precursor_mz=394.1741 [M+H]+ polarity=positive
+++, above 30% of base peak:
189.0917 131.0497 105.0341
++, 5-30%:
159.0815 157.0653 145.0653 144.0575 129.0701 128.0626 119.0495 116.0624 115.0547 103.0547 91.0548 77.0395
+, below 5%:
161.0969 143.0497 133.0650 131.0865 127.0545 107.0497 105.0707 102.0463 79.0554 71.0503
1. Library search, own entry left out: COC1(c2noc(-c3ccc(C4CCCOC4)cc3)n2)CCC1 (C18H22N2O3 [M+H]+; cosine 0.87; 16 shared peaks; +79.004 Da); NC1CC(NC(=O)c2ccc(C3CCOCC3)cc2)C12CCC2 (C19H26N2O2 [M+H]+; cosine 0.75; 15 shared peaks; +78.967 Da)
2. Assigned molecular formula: C20H22F3N3O2
3. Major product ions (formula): 189.0917 C12H13O2+; 157.0653 C11H9O+; 145.0653 C10H9O+; 131.0497 C9H7O+; 129.0701 C10H9+; 119.0495 C8H7O+; 115.0547 C9H7+; 103.0547 C8H7+
4. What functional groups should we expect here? amide, benzene ring, pyrazole, trifluoromethyl
5. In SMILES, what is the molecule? Cc1cc2n(n1)C(C(F)(F)F)CCN2C(=O)c1ccc(C2CCCOC2)cc1
6. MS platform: Bruker timsTOF Pro 2
7. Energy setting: 60 eV
8. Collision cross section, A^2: 196.4
